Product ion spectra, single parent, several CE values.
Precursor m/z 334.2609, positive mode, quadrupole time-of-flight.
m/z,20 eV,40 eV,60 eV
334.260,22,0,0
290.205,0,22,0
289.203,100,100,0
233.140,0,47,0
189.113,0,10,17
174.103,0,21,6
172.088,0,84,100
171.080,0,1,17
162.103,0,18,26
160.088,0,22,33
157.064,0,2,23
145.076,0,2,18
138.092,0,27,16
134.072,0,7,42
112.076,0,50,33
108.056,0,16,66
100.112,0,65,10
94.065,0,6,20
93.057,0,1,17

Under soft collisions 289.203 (C16H25N4O+) leads; under hard collisions 172.088 (C10H10N3+) leads.
What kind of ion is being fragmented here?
[M+H]+
Fragment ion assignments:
289.203 C16H25N4O+, 233.140 C12H17N4O+, 189.113 C10H13N4+, 174.103 C10H12N3+, 172.088 C10H10N3+, 162.103 C9H12N3+, 160.088 C9H10N3+, 145.076 C9H9N2+
Which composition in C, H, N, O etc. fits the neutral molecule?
C18H31N5O
Identity:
N-[2-(dimethylamino)ethyl]-N-(2-methylpropyl)-1-(pyrimidin-2-yl)piperidine-4-carboxamide
Give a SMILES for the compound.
CC(C)CN(CCN(C)C)C(=O)C1CCN(c2ncccn2)CC1
